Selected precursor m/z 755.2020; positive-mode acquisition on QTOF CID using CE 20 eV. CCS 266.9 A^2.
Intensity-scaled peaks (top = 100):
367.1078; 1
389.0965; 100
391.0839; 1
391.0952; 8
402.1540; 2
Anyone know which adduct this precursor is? [2M+Na]+. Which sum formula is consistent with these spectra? C17H22N2O3S2.
